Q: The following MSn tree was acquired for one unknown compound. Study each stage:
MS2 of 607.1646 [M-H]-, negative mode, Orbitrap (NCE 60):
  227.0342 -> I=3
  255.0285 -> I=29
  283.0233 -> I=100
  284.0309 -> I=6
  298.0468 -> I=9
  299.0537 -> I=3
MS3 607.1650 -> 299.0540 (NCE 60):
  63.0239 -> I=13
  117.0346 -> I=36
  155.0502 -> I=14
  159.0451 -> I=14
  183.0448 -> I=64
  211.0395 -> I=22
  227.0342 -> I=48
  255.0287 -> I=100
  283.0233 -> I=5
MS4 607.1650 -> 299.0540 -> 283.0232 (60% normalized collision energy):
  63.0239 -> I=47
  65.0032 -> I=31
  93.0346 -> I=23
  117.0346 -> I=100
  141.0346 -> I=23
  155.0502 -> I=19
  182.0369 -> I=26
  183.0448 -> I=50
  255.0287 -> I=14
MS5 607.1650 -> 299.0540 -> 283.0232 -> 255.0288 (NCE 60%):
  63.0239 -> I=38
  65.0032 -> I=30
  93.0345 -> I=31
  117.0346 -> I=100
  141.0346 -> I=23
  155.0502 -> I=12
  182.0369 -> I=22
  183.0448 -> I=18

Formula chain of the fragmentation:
C28H31O15- -(C12H20O9)-> C16H11O6- -(CH4)-> C15H7O6- -(CO)-> C14H7O5-
1. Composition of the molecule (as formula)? C28H32O15
2. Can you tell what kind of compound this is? Flavonoids / Flavonoid glycosides
3. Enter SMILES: O1C(C)C(O)C(O)C(O)C1Oc1cc(O)c2c(=O)c(OC3OC(CO)C(O)C(O)C3O)c(-c3ccc(OC)cc3)oc2c1
